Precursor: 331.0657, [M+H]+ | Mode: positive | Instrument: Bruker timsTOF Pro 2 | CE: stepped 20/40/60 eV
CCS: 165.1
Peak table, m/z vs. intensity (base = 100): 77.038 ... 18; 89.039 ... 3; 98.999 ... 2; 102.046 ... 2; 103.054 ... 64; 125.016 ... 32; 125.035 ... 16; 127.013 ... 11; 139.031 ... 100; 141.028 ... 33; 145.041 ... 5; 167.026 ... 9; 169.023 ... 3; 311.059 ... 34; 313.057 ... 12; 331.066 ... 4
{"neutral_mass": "330.0583", "precursor_ion": "C14H14ClF2N2O3+", "fragments": "311.059 C14H13ClFN2O3+; 103.054 C8H7+; 77.038 C6H5+", "neutral_losses": "FH (hydrogen fluoride) to 311.059", "diagnostic_ions": "77.038 = phenyl", "formula": "C14H13ClF2N2O3", "rdbe": "8", "groups": "amide, benzene ring, aryl chloride", "smiles": "Cc1onc(OC(F)F)c1NC(=O)CCc1ccccc1Cl"}
